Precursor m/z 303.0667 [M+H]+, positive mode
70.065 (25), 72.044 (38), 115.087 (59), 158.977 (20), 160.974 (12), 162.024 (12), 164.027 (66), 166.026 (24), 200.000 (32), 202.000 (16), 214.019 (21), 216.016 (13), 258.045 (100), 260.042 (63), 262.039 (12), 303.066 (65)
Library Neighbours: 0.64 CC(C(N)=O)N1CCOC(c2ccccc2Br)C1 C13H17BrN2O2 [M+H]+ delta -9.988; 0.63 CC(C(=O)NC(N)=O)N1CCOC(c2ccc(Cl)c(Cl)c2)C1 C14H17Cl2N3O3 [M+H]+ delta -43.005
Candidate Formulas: C13H16Cl2N2O2 (+1.8 ppm), C9H8F6N4O (-2.7 ppm), C9H14ClF3N4S (+4.8 ppm); 66 CHNOPSFCl formulas within 10 ppm
Formula: C13H16Cl2N2O2
Smiles: Clc1cc(C2CN(C(C)C(N)=O)CCO2)ccc1Cl
Instrument: Bruker timsTOF Pro 2
Collision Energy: stepped 20/40/60 eV
Ccs: 172.3
